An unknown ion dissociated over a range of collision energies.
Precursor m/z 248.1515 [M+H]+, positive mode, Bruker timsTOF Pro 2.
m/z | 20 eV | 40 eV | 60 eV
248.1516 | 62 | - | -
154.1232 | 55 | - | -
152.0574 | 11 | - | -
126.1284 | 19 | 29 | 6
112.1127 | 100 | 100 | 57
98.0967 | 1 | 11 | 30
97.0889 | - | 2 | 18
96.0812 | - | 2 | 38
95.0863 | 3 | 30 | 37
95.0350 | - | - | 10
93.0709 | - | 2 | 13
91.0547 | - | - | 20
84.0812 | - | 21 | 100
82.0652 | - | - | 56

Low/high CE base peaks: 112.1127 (C7H14N+) / 84.0812 (C5H10N+).
1. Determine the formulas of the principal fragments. 154.1232 C9H16NO+, 152.0574 C5H6N5O+, 126.1284 C8H16N+, 112.1127 C7H14N+, 98.0967 C6H12N+, 97.0889 C6H11N+, 96.0812 C6H10N+, 95.0863 C7H11+
2. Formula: C12H17N5O
3. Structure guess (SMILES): CCC1CCCCN1C(=O)Cn1cnc(C#N)n1
